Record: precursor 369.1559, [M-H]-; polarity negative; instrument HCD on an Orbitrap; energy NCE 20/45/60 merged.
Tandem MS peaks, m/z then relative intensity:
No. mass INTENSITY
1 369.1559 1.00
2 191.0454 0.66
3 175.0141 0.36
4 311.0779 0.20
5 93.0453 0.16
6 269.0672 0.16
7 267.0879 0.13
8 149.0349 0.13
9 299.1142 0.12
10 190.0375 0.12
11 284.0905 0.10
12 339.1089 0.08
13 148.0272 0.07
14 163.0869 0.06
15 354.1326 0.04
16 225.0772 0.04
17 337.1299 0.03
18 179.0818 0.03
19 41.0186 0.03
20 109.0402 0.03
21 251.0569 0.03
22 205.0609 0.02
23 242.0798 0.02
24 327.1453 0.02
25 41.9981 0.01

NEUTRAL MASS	370.1641
PRECURSOR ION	C19H21N4O4-
FRAGMENTS	311.0779 C15H11N4O4-; 191.0454 C9H7N2O3-; 93.0453 C5H5N2-
FORMULA	C19H22N4O4
SMILES	N(C(=O)c1ccnc(NC(=O)C(C)C)c1)c1cc(NC(C)=O)ccc1OC
